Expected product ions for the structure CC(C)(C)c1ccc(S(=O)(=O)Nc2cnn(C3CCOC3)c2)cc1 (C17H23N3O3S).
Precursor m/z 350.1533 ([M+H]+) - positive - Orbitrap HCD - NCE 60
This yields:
small peaks (below 5%): 55.029	56.037 | mid-size peaks (5-30%): 41.038 [C3H5+]	43.054 [C3H7+]	57.044	82.040 [C3H4N3+]	83.047 [C3H5N3+]	96.055 [C4H6N3+]	98.060	122.071 [C6H8N3+]	123.079 [C6H9N3+]	161.107	181.068 [C10H13OS+] | big peaks (above 30% of base peak): 69.033 [C4H5O+]	71.049 [C4H7O+]	84.055 [C3H6N3+]
